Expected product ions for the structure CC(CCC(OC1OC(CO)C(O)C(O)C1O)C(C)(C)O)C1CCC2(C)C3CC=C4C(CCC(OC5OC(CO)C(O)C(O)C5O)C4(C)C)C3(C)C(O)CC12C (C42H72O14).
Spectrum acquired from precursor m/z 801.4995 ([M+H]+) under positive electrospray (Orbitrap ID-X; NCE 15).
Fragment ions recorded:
dominant: 145.0495 [C6H9O4+],423.3636 [C30H47O+],441.3744 [C30H49O2+],459.3859 [C30H51O3+] | intermediate: 85.0285 [C4H5O2+]
